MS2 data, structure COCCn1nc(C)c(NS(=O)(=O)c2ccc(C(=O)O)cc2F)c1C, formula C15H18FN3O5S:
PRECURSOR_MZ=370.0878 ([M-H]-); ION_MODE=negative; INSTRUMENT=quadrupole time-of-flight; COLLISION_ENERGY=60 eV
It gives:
182.0726 [100] 120.0570 [90] [C6H6N3-] 183.0803 [44] 141.0454 [19] 94.0222 [18] [C6H3F-] 154.0533 [17] 155.0616 [17] 95.0303 [12] [C6H4F-]
CCS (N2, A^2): 177.1
